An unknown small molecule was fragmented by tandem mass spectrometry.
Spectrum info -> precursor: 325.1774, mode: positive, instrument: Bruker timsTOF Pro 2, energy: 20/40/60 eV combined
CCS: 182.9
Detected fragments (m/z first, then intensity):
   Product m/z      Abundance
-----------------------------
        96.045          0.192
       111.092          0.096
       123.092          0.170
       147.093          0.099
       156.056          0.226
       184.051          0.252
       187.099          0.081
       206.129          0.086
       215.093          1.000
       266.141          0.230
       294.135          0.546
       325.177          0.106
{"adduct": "[M+H]+", "neutral_mass": "324.1699", "precursor_ion": "C17H21N6O+", "formula": "C17H20N6O", "groups": "lactam, aniline nitrogen, nitrile, pyridine, pyrazole", "smiles": "Cc1nn(C)c(C)c1C1C(Nc2ccc(C#N)cn2)CC(=O)N1C"}
